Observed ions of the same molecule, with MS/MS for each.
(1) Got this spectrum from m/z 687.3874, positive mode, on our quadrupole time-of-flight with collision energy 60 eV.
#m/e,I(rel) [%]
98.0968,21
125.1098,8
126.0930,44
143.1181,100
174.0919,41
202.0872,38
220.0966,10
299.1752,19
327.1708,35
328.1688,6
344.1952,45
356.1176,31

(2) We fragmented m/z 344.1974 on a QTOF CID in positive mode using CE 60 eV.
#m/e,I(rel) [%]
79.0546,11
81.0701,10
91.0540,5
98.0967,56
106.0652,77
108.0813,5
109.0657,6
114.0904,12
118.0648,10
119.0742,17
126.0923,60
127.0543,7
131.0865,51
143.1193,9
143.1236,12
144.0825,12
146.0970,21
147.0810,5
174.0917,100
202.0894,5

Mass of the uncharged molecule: 343.1901 from 687.3874 as [2M+H]+, 343.1901 from 344.1974 as [M+H]+.
1. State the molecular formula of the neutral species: C19H25N3O3
2. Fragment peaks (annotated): from the [M+H]+ precursor, 174.0917 C11H12NO+, 131.0865 C10H11+, 126.0923 C7H12NO+, 106.0652 C7H8N+, 98.0967 C6H12N+
3. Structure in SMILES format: CC1CCC(C(N)=O)CN1C(=O)Cc1ccc(N2CCCC2=O)cc1
